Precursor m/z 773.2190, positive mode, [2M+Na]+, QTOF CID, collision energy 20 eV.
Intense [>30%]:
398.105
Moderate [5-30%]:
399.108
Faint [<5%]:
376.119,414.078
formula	C17H15F2N5O3
